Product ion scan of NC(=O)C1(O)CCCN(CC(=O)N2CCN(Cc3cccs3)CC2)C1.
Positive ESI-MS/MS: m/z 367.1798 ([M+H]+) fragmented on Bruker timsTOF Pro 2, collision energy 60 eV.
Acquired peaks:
82.0661 <0.34> = C5H8N+, 84.0819 <0.05> = C5H10N+, 94.0660 <0.03> = C6H8N+, 96.0814 <0.05> = C6H10N+, 97.0117 <0.47> = C5H5S+, 100.0764 <0.08> = C5H10NO+, 110.0612 <0.29> = C6H8NO+, 112.0766 <1.00> = C6H10NO+, 122.0609 <0.02> = C7H8NO+, 128.0715 <0.02> = C6H10NO2+, 139.0875 <0.93> = C7H11N2O+, 157.0981 <0.31> = C7H13N2O2+
CCS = 195.1
